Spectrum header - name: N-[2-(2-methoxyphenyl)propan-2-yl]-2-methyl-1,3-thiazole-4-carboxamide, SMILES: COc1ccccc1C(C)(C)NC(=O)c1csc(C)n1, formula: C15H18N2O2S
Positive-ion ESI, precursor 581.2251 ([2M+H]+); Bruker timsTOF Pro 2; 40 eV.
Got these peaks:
**strong, 30-100%** 149.097 [C10H13O+]
**medium, 5-30%** 143.025, 143.029 [C5H7N2OS+]
Collision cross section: 226.0
